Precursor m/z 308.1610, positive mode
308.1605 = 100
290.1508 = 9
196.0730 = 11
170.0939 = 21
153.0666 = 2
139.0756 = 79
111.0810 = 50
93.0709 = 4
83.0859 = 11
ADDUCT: [M+H]+
CANDIDATE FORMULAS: C15H21N3O4 (+1.7 ppm), C12H22FN3O5 (-2.0 ppm), C10H22ClN7O2 (+4.5 ppm), C16H22FN3S (+6.1 ppm), C13H18FN7O (-6.4 ppm); 21 CHNOPSFCl formulas within 10 ppm
FORMULA: C15H21N3O4
RDBE: 7
GROUPS: amide, piperidine
SMILES: O=C(N1CCC(c2n[nH]c(=O)o2)CC1)C12CCCC1OCC2
INSTRUMENT: Bruker timsTOF Pro 2
COLLISION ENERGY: 20 eV
CCS: 169.5
